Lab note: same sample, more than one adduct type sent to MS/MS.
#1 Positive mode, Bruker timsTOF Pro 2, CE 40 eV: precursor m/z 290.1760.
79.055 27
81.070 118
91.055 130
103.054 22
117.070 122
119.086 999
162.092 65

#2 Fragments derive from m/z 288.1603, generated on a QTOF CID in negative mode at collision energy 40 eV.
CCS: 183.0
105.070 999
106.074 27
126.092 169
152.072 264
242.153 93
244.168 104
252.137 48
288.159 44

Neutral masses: 289.1687 from 290.1760 as [M+H]+; 289.1676 from 288.1603 as [M-H]-.
Anyone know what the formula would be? C17H23NO3
Major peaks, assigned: from the [M-H]- precursor, 244.168 C16H22NO-; 242.153 C16H20NO-; 152.072 C8H10NO2-; 126.092 C7H12NO-; 105.070 C8H9-
Best-matching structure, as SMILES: Cc1ccccc1CCNC(=O)C1CCCC(C(=O)O)C1
